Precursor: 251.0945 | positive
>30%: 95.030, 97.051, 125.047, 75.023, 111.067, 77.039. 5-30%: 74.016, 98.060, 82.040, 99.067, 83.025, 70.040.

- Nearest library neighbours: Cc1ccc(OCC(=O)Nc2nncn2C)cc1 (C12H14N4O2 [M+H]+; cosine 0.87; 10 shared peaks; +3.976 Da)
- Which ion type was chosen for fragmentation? [M+H]+
- Theoretical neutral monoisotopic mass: 250.0866
- Assigned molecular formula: C11H11FN4O2
- State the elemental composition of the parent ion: C11H12FN4O2+
- What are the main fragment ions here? 99.067 C3H7N4+; 97.051 C3H5N4+; 95.030 C6H4F+; 82.040 C3H4N3+; 77.039 C6H5+; 75.023 C6H3+; 70.040 C2H4N3+
- Key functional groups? amide, benzene ring, aryl fluoride
- Molecular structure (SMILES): Cn1cnnc1NC(=O)COc1ccccc1F
- Instrument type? Bruker timsTOF Pro 2
- Collision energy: 60 eV
- CCS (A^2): 151.3
